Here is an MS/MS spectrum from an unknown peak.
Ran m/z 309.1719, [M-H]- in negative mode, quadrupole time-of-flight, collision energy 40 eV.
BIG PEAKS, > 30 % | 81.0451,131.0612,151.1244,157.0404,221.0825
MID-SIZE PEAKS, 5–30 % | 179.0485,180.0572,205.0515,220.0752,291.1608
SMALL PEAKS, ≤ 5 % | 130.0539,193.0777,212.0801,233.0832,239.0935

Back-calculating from [M-H]-, 309.1719 + 1.0073 yields a neutral mass of 310.1792 Da.
Of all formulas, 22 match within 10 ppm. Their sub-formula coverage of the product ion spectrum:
C18H22N4O -0.6 ppm, 95%
C11H19FN10 +4.4 ppm, 92%
C16H27N2O2P -5.9 ppm, 75%
The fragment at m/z 291.1608 argues against C11H19FN10, since only C18H22N4O gives a fit, namely C18H19N4-.
best_formula=C18H22N4O ppm_error=-0.6 rdbe=10
Identify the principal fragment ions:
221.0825 C13H9N4-, loss of C5H12O
157.0404 C9H5N2O-, loss of C9H16N2
151.1244 C9H15N2-, loss of C9H6N2O
131.0612 C8H7N2-, loss of C10H14N2O
81.0451 C4H5N2-, loss of C14H16N2O
Substructures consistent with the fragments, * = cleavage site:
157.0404 *C(=O)Nc1ccccc1CC#N
151.1244 *c1cnn(C(CC)CC)c1C
131.0612 *Nc1ccccc1CC#N
81.0451 *c1cnn(*)c1C
Note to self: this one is CCC(CC)n1ncc(C(=O)Nc2ccccc2CC#N)c1C, C18H22N4O.
